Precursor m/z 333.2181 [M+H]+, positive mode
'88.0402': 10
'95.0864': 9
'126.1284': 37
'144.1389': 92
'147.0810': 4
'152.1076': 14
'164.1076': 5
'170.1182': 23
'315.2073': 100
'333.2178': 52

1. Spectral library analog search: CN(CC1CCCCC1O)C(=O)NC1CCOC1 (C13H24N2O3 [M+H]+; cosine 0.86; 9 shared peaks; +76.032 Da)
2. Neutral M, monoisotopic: 332.2100
3. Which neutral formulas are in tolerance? C19H28N2O3 (+2.5 ppm), C12H25FN8O2 (+7.1 ppm), C14H26F2N6O (-8.4 ppm); 19 CHNOPSFCl formulas within 10 ppm
4. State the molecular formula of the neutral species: C19H28N2O3
5. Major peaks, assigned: 315.2073 C19H27N2O2+, 170.1182 C9H16NO2+, 164.1076 C10H14NO+, 152.1076 C9H14NO+, 144.1389 C8H18NO+, 126.1284 C8H16N+, 95.0864 C7H11+, 88.0402 C3H6NO2+
6. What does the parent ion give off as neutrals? H2O (water) to 315.2073
7. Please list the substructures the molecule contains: alcohol, urea, benzene ring
8. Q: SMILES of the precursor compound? Cc1cccc2c1OCC(NC(=O)N(C)CC1CCCCC1O)C2
9. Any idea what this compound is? 3-[(2-hydroxycyclohexyl)methyl]-3-methyl-1-(8-methyl-3,4-dihydro-2H-1-benzopyran-3-yl)urea
10. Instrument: Bruker timsTOF Pro 2
11. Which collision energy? 20 eV
12. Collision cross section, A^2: 184.4
